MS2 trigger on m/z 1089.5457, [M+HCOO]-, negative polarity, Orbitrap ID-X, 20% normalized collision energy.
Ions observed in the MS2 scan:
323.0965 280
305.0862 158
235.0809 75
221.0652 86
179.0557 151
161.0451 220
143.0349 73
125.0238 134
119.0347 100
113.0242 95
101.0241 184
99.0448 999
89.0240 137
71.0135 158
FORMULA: C52H84O21
NAME: Hoodigoside O
SMILES: CC=C(C)C(=O)OC1C(C)OC(OC2C(C)OC(OC3CCC4(C)C(=CCC5C4CCC4(C)C(C(C)OC6OC(COC7OC(CO)C(O)C(O)C7O)C(O)C(O)C6O)CCC54O)C3)CC2OC)C(O)C1OC
REPORTED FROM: Hoodia gordonii, Hoodia ruschii, Hoodia macrantha
